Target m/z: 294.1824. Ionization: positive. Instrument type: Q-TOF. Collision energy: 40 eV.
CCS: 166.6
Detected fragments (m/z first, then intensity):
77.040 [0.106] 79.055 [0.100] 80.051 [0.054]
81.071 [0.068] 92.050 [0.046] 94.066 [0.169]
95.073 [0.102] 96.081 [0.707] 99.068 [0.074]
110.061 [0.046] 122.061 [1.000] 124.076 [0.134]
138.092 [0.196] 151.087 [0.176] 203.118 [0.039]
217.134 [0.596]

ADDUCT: [M+H]+
NEUTRAL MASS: 293.1739
PRECURSOR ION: C15H24N3O3+
FRAGMENTS: 217.134 C13H17N2O+, 122.061 C7H8NO+, 96.081 C6H10N+
FORMULA: C15H23N3O3
RDBE: 6
GROUPS: amide, alcohol, methoxy, tertiary amine, pyridine, piperidine
SMILES: CNC(=O)CC1(O)CCCN(Cc2cccc(OC)n2)C1
